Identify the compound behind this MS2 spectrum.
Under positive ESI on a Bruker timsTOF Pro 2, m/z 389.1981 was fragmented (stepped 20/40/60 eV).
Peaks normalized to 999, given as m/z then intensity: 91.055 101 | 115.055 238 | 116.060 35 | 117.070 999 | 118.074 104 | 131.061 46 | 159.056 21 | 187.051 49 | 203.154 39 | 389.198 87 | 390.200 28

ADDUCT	[M+H]+
FORMULA	C23H24N4O2
SMILES	c1ccccc1C=CCN1CCN(C(=O)Cn2c(=O)cnc3ccccc32)CC1
